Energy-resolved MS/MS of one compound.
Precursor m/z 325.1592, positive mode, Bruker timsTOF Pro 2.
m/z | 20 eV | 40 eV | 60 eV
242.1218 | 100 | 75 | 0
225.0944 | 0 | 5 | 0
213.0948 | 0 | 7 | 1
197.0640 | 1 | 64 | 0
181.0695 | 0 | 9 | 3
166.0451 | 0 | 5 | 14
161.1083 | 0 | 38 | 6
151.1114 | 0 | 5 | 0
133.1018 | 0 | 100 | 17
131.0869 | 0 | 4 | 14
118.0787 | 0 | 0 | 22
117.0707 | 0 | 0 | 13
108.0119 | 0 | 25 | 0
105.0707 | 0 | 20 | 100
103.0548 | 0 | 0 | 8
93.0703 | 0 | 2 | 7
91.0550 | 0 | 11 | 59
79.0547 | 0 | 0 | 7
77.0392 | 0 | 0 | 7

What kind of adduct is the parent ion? [M+H]+. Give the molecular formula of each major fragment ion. 242.1218 C12H20NO2S+; 197.0640 C10H13O2S+; 166.0451 C9H10OS+; 133.1018 C10H13+; 131.0869 C10H11+; 118.0787 C9H10+; 117.0707 C9H9+; 108.0119 C2H6NO2S+. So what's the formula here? C16H24N2O3S. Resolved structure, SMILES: C=CCNC(=O)NCCS(=O)(=O)c1ccc(C(C)(C)C)cc1.
